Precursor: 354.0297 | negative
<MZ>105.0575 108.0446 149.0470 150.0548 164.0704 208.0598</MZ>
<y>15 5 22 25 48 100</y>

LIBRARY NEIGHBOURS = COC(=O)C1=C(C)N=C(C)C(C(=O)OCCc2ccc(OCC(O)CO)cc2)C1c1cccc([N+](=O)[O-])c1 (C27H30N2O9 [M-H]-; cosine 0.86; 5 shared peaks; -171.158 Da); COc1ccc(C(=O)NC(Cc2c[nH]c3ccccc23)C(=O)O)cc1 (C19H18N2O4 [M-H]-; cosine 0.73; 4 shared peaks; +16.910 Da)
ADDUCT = [M-H]-
CANDIDATE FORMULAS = C16H15Cl2NO4 (-2.4 ppm), C7H14Cl2F3N7S (+2.6 ppm), C10H12F2N3O7P (-3.1 ppm); 64 CHNOPSFCl formulas within 5 ppm
FORMULA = C16H15Cl2NO4
FRAGMENTS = 208.0598 C10H10NO4-; 164.0704 C9H10NO2-; 150.0548 C8H8NO2-; 149.0470 C8H7NO2-; 108.0446 C6H6NO-; 105.0575 C7H7N-
SMILES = COC(=O)C1=C(C)NC(C)=C(C(=O)O)C1c1cccc(Cl)c1Cl
INSTRUMENT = Orbitrap ID-X
COLLISION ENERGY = NCE 15/20/60 merged
